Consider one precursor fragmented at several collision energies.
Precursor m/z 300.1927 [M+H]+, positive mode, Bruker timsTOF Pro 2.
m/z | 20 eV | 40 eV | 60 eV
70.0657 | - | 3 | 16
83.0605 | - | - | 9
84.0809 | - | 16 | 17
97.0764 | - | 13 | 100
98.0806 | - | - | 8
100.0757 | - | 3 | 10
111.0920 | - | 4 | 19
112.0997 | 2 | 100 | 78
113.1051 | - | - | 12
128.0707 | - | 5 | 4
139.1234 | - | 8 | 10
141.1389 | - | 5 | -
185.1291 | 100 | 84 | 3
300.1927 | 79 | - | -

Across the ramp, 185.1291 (C9H17N2O2+) is the base peak at the low end and 97.0764 (C5H9N2+) at the high end.
fragments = 185.1291 C9H17N2O2+; 112.0997 C6H12N2+; 111.0920 C6H11N2+; 97.0764 C5H9N2+; 84.0809 C5H10N+; 70.0657 C4H8N+
formula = C14H25N3O4
smiles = CC(C(=O)O)N1CCN(C(C)C(=O)N2CCOCC2)CC1
